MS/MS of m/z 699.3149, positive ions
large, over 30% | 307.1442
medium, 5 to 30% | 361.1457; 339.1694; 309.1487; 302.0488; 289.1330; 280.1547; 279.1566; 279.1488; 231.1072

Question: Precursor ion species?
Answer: [2M+Na]+
Question: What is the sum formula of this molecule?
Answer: C20H22N2O3
Question: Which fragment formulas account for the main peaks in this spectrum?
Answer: 309.1487 C20H21O3+, 307.1442 C19H19N2O2+, 289.1330 C19H17N2O+
Question: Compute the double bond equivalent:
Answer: 11
Question: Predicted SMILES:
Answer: COC(C)(C(=O)Nc1ccc2c(c1)CCCC(=O)N2)c1ccccc1
Question: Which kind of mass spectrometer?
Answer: Bruker timsTOF Pro 2
Question: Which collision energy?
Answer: 60 eV
Question: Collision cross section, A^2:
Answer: 206.2
